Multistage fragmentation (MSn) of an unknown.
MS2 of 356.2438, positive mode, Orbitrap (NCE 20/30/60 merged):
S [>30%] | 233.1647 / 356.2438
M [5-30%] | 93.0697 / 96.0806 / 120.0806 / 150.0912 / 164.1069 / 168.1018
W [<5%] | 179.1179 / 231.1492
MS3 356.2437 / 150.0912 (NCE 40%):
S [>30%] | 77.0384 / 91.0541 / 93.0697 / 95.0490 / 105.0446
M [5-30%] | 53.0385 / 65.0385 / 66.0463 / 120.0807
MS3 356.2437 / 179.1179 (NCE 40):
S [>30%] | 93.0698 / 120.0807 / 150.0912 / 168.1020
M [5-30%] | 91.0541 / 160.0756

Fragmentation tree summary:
C20H30N5O+, minus C11H18N4 gives C9H12NO+
C20H30N5O+, minus C10H15N3 gives C10H15N2O+
adduct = [M+H]+
formula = C20H29N5O
smiles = COc1c(C)cnc(CN2CCCC(N(C)c3ncc(C)cn3)C2)c1C
